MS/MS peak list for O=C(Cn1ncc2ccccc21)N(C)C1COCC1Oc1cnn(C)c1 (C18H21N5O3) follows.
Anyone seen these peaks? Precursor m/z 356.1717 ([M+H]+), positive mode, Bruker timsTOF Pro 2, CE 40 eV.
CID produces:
# big peaks [>30%]
131.061 [C8H7N2+]
# mid-size peaks [5-30%]
103.055 / 242.130 [C14H16N3O+]
# small peaks [<5%]
77.039 [C6H5+] / 84.081 [C5H10N+] / 104.050 / 112.076 [C6H10NO+] / 113.084
CCS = 178.1
